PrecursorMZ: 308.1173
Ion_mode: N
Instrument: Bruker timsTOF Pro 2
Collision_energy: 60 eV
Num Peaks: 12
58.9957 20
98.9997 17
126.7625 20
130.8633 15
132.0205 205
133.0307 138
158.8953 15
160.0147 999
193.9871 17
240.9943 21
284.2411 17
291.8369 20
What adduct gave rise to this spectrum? [M+Cl]-
Which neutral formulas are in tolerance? C15H19N3O2 (+0.6 ppm), C8H19N9S (-1.9 ppm), C13H24NO3P (-5.4 ppm), C14H24ClNO2 (-6.1 ppm); 13 CHNOPSFCl formulas within 10 ppm
State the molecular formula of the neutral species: C15H19N3O2
Precursor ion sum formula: C15H19ClN3O2-
What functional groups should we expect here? amide; pyridine
What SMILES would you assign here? c1(C)noc2ncc(NC(=O)CCC3CCCC3)cc12
